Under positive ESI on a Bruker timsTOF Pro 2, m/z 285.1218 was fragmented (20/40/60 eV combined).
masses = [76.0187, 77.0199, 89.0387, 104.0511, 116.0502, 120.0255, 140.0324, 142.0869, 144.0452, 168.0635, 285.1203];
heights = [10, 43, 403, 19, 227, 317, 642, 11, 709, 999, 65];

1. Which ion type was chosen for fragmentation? [M+H]+
2. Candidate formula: C14H15F3N2O
3. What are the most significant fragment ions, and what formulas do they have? 168.0635 C6H9F3NO+, 144.0452 C9H6NO+, 140.0324 C4H5F3NO+
4. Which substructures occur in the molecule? amide; benzene ring; indole; trifluoromethyl
5. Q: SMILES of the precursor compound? CCN(CCC(F)(F)F)C(=O)c1cc2ccccc2[nH]1
